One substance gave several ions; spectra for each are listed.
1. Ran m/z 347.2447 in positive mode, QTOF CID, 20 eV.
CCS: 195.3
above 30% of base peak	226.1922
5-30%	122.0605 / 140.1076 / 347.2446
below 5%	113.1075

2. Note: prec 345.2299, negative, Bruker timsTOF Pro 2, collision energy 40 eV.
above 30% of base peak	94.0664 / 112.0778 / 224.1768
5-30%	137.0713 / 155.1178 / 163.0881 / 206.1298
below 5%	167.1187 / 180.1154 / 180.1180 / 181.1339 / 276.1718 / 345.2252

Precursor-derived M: 346.2374 from 347.2447 as [M+H]+; 346.2372 from 345.2299 as [M-H]-.
What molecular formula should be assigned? C19H30N4O2
Which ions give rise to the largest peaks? from the [M+H]+ precursor, 226.1922 C12H24N3O+; 140.1076 C8H14NO+; 122.0605 C7H8NO+
Identified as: N-{2-[4-(3,5-dimethyl-1H-pyrrole-2-carbonyl)piperazin-1-yl]ethyl}cyclopentanecarboxamide
Resolved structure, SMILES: Cc1cc(C)c(C(=O)N2CCN(CCNC(=O)C3CCCC3)CC2)[nH]1
